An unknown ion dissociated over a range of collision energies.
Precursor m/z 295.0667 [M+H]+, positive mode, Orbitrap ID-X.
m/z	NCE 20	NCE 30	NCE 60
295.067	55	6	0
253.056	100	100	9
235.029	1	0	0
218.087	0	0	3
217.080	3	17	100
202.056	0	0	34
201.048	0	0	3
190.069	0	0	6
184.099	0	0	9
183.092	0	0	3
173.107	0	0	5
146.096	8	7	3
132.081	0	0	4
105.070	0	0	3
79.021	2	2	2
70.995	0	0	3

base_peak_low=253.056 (C12H14ClN2S+); base_peak_high=217.080 (C12H13N2S+)
FORMULA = C14H15ClN2OS
SMILES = CC(=O)N(c1ccc(C)c(C)c1)c1nc(CCl)cs1
